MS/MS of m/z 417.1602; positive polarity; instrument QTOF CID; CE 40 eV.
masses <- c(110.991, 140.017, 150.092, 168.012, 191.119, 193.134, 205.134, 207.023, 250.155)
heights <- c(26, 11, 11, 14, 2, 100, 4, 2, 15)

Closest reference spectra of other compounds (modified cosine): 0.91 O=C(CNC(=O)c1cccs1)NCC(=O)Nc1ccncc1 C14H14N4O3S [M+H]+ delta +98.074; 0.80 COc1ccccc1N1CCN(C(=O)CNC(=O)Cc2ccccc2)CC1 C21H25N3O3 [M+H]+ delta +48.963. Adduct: [M+H]+. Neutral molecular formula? C20H24N4O4S. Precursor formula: C20H25N4O4S+. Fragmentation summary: 250.155 C13H20N3O2+; 193.134 C11H17N2O+; 110.991 C5H3OS+. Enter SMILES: COc1cccc(N2CCN(C(=O)CNC(=O)CNC(=O)c3cccs3)CC2)c1.
